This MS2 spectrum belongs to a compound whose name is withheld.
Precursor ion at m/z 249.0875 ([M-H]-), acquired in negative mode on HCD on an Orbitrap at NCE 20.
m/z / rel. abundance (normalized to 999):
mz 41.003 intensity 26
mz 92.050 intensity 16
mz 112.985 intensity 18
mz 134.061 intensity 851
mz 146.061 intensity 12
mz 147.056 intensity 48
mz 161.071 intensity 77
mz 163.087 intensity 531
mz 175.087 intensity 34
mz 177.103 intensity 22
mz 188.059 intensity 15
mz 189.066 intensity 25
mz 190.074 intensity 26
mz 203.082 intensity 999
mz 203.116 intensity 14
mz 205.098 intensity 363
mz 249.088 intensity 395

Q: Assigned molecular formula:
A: C12H14N2O4
Q: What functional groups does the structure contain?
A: carboxylic acid, amide, benzene ring
Q: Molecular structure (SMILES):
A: CC(=O)Nc1ccc(C(=O)N(C)CC(=O)O)cc1
